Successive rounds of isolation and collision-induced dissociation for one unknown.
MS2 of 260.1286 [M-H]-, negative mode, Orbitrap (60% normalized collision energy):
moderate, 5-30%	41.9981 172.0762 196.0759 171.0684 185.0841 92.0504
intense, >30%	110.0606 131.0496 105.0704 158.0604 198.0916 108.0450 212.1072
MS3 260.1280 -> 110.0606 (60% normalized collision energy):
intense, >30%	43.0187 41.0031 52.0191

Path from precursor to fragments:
C15H18NO3- -(C9H10O2)-> C6H8NO-
1. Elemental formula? C15H19NO3
2. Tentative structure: Cc1cccc(C(=O)N2CCCCC2C(=O)O)c1C
3. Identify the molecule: 1-(2,3-DIMETHYLBENZOYL)PIPERIDINE-2-CARBOXYLIC ACID
